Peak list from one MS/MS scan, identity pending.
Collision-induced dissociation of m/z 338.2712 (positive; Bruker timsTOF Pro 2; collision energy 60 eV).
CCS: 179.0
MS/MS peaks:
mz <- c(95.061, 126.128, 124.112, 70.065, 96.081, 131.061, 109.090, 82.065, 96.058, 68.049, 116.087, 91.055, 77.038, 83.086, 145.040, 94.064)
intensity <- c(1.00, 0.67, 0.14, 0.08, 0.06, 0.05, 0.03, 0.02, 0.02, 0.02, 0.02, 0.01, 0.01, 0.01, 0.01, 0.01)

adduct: [M+H]+
formula: C18H32FN5
smiles: C1C(F)CC(CNC(C)C2CCN(C)CC2)N1Cc1nccn1C
